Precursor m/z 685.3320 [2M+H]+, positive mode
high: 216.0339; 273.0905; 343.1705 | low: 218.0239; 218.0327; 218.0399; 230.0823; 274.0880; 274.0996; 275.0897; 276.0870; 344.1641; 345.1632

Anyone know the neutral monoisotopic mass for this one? 342.1613. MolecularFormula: C16H26N2O4S. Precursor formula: C32H53N4O8S2+. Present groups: amide, sulfonamide, furan. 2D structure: O=S(=O)(c1cc(C(=O)N(C2CC2)C(C)C(C)C)oc1C)N(C)C. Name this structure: N-cyclopropyl-4-(dimethylsulfamoyl)-5-methyl-N-(3-methylbutan-2-yl)furan-2-carboxamide. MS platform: Bruker timsTOF Pro 2. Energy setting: 40 eV. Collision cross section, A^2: 249.0.
